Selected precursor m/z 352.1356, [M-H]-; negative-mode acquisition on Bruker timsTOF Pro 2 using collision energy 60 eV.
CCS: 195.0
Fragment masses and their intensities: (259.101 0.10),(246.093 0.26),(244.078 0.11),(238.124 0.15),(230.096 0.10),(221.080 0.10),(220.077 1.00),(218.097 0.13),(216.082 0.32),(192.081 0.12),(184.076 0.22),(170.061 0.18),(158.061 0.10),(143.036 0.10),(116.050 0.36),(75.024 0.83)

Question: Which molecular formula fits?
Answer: C21H20FNO3
Question: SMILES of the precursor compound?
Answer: O=C(O)c1ccc(C(=O)N2CC(c3ccccc3)C3CCCC32)c(F)c1
Question: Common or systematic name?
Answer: 3-fluoro-4-{3-phenyl-octahydrocyclopenta[b]pyrrole-1-carbonyl}benzoic acid
